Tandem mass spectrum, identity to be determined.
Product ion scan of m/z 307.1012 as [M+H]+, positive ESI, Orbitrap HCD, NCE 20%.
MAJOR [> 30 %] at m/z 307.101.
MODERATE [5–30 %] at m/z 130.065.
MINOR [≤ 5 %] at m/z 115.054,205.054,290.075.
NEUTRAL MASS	306.0939
PRECURSOR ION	C17H15N4S+
FRAGMENTS	290.075 C17H12N3S+; 130.065 C9H8N+
FORMULA	C17H14N4S
GROUPS	thioether, benzene ring
SMILES	C1=C(c2ccccc2)Sc2nnc(-c3ccccc3)n2NC1
NAME	3,8-diphenyl-5,6-dihydro[1,2,4]triazolo[3,4-b][1,3,4]thiadiazepine
